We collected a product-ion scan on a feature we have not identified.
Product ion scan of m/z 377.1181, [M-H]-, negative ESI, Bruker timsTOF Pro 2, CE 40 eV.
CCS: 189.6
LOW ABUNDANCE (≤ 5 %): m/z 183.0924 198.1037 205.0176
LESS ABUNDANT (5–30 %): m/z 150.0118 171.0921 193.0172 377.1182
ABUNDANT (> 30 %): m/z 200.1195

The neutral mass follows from [M-H]- as 377.1181 + 1.0073 = 378.1254 Da.
Elemental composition C21H19ClN4O (+1.7 ppm, RDBE 14), picked from 132 formulas within 10 ppm.
Fragment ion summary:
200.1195 C12H14N3-, loss of C9H4ClNO
193.0172 C9H6ClN2O-, loss of C12H12N2
171.0921 C11H11N2-, loss of C10H7ClN2O
150.0118 C8H5ClN-, loss of C13H13N3O
Formula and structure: C21H19ClN4O; C1CN(C(=O)c2cc3cc(Cl)ccc3[nH]2)CCC1c1nc2ccccc2[nH]1
